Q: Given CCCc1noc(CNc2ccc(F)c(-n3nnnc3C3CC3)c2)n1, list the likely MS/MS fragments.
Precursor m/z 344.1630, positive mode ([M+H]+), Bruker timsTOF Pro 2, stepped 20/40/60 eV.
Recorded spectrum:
over 30% | 175.067,184.088,204.094
5 to 30% | 137.052,150.060,156.068,157.076,176.074,189.077,202.078,301.146,344.163
CCS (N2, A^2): 181.6
